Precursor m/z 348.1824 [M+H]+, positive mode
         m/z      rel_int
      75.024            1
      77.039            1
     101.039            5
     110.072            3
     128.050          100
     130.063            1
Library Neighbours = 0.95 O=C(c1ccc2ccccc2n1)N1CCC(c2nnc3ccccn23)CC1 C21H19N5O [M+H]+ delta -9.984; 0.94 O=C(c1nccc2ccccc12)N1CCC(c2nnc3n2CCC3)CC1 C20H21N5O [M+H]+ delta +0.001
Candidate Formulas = C13H27F2NO7 (-1.3 ppm), C20H21N5O (+1.5 ppm), C14H28F3NO3S (+2.7 ppm), C14H23F2N5O3 (-5.1 ppm), C11H24F3N5O4 (-8.4 ppm); 40 CHNOPSFCl formulas within 10 ppm
Formula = C20H21N5O
Fragments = 128.050 C9H6N+, 110.072 C5H8N3+
Smiles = Cc1ccc(NC2CCN(C(=O)c3nccc4ccccc34)CC2)nn1
Instrument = Bruker timsTOF Pro 2
Collision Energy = 60 eV
Ccs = 181.2
